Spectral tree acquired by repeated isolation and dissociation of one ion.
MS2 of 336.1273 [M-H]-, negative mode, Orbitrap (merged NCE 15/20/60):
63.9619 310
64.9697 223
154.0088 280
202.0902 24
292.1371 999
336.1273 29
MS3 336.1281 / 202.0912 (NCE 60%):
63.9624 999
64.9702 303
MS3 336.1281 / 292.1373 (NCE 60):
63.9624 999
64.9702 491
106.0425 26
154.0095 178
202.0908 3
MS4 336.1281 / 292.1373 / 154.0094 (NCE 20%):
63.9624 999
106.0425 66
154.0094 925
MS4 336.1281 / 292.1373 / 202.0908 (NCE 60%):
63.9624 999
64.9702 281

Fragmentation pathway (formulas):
C17H22NO4S-, minus C8H6O2 gives C9H16NO2S-
C17H22NO4S-, minus CO2 gives C16H22NO2S-, minus C9H16N gives C7H6O2S-
C17H22NO4S-, minus CO2 gives C16H22NO2S-, minus C7H6 gives C9H16NO2S-
Q: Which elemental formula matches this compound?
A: C17H23NO4S
Q: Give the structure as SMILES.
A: O=C(O)Cc1cccc(S(=O)(=O)N2CCC(C3CCCC3)C2)c1
